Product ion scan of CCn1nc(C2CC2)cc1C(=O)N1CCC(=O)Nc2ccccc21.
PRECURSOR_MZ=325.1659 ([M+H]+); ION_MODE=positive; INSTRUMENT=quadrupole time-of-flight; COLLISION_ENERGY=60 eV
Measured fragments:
77.0393:57 80.0498:6 92.0504:7 107.0611:4 119.0611:31 135.0562:100 145.0771:4 147.0566:4 156.0689:4 163.0877:7 182.0854:7 225.1145:7
